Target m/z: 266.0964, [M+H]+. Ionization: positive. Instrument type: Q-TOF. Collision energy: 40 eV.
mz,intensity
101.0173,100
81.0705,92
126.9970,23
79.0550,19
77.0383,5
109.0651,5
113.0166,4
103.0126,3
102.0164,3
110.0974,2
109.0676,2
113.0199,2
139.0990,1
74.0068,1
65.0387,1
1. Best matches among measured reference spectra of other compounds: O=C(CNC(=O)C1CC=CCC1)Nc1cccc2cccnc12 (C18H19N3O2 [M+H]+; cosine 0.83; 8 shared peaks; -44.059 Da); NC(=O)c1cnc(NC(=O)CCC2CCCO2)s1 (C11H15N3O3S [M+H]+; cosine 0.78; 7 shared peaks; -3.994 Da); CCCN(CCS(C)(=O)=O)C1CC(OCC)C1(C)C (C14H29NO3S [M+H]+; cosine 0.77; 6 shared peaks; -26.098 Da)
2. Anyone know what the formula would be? C12H15N3O2S
3. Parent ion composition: C12H16N3O2S+
4. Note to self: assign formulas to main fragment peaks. 126.9970 C4H3N2OS+, 101.0173 C3H5N2S+, 81.0705 C6H9+, 79.0550 C6H7+, 77.0383 C6H5+
5. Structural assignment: O=C(CNC(=O)C1CCC2CC21)Nc1nccs1
